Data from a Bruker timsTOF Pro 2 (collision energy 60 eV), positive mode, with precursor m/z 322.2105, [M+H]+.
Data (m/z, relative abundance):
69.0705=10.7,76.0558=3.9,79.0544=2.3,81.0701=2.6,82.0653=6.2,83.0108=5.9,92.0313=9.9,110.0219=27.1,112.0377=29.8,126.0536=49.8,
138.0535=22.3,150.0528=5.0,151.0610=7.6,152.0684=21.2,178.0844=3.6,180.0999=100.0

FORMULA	C15H26F3N3O
SMILES	CC1(CNC(=O)NCC2CCN(CC(F)(F)F)CC2)CCC1
